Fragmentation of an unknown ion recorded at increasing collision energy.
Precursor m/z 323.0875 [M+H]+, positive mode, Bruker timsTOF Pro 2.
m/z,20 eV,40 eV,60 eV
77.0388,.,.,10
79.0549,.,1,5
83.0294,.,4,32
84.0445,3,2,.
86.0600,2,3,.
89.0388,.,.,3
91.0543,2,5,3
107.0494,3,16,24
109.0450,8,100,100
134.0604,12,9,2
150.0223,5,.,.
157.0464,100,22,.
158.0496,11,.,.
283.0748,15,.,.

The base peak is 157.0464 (C8H7F2O+) when the collision energy is low and 109.0450 (C7H6F+) when it is high.
Write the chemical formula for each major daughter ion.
283.0748 C12H15N2O4S+; 157.0464 C8H7F2O+; 134.0604 C8H8NO+; 109.0450 C7H6F+; 107.0494 C7H7O+; 77.0388 C6H5+
Predicted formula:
C12H16F2N2O4S
Output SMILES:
O=S(=O)(NCc1ccccc1OC(F)F)N1CCOCC1
